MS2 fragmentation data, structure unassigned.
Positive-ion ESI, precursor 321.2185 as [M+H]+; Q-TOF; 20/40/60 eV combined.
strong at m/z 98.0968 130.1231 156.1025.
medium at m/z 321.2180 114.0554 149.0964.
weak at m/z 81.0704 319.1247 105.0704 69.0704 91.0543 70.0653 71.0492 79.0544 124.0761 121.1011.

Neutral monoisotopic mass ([M+H]+): 321.2185 - 1.0073 = 320.2112 Da
How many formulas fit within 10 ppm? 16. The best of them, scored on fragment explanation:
C15H29FN2O4 +0.3 ppm, 90%
C18H28N2O3 +3.8 ppm, 99%
C12H29N6O2P +7.1 ppm, 93%
C11H25FN8O2 +8.7 ppm, 93%
On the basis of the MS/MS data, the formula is C18H28N2O3 (+3.8 ppm; 6 rings and double bonds).
Interpretation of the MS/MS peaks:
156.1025 C8H14NO2+, loss of C10H15NO
149.0964 C10H13O+, loss of C8H16N2O2
130.1231 C7H16NO+, loss of C11H13NO2
114.0554 C5H8NO2+, loss of C13H21NO
105.0704 C8H9+, loss of C10H20N2O3
98.0968 C6H12N+, loss of C12H17NO3
91.0543 C7H7+, loss of C11H22N2O3; benzyl/tropylium
81.0704 C6H9+, loss of C12H20N2O3
69.0704 C5H9+, loss of C13H20N2O3
Taken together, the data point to N-[2-(4-hydroxy-3,5-dimethylphenyl)ethyl]-4-methoxy-2-methylpiperidine-1-carboxamide (C18H28N2O3; COC1CCN(C(=O)NCCc2cc(C)c(O)c(C)c2)C(C)C1).
